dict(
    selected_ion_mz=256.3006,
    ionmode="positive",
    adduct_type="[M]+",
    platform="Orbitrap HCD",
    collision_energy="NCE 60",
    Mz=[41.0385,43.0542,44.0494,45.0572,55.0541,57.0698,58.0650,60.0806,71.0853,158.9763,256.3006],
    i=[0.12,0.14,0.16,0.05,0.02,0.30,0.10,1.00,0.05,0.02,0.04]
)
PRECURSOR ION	C17H38N+
FRAGMENTS	60.0806 C3H10N+; 57.0698 C4H9+; 44.0494 C2H6N+; 43.0542 C3H7+; 41.0385 C3H5+
DIAGNOSTIC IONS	60.0806 = protonated trimethylamine, 58.0650 = dimethyliminium, 57.0698 = butyl cation
FORMULA	C17H38N+
CLASS	Organonitrogen compounds / Quaternary ammonium salts
GROUPS	quaternary ammonium, long alkyl chain
NAME	Trimethyltetradecylammonium
SMILES	CCCCCCCCCCCCCC[N+](C)(C)C
